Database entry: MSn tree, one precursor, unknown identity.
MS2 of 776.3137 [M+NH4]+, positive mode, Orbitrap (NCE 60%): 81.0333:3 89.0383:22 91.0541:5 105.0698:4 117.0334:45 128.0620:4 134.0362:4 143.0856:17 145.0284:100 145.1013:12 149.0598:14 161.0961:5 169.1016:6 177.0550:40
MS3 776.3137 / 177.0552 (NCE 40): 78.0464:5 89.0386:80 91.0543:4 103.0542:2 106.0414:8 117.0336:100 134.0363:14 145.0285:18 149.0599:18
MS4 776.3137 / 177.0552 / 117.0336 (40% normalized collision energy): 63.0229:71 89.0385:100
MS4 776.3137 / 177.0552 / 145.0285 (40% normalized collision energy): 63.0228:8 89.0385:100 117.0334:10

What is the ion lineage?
C38H50NO16+, minus C28H41NO13 gives C10H9O3+, minus C2H4O2 gives C8H5O+
C38H50NO16+, minus C28H41NO13 gives C10H9O3+, minus CH4O gives C9H5O2+
Question: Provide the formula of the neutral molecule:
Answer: C38H46O16
Question: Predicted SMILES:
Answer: COc1cc(C=CC(=O)OC2CC(OC(C)=O)C(OC(C)=O)C3C2CCC2C(=O)OC(c4ccoc4)CC23C)ccc1OC1OC(CO)C(O)C(O)C1O
